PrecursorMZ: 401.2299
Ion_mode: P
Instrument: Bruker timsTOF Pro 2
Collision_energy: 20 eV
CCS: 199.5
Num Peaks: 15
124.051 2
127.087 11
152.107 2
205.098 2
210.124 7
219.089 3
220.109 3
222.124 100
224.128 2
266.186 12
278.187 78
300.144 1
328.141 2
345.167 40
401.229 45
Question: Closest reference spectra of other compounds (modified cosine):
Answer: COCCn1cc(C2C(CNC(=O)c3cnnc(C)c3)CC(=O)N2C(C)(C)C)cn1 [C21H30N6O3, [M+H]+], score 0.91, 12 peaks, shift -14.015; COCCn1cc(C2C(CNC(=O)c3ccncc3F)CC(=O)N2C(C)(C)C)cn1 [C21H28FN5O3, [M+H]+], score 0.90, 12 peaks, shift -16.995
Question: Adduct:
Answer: [M+H]+
Question: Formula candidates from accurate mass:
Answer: C20H28N6O3 (+0.8 ppm), C16H32N8S2 (+8.7 ppm), C15H34ClFN6OS (+9.7 ppm); 76 CHNOPSFCl formulas within 10 ppm
Question: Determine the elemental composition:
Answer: C20H28N6O3
Question: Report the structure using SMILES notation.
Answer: COCCn1cc(C2C(CNC(=O)c3ccnnc3)CC(=O)N2C(C)(C)C)cn1
